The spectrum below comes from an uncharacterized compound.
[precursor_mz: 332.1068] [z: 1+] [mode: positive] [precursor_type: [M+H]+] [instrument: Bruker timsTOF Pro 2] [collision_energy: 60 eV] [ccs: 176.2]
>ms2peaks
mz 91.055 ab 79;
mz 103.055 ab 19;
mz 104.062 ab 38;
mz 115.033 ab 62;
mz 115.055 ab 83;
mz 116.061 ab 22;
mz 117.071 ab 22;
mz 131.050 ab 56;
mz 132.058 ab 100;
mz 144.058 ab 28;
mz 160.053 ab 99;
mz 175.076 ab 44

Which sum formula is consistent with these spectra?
C16H17N3O3S
Inferred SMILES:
CCc1nnsc1C(=O)NC(C)c1cc2cccc(OC)c2o1
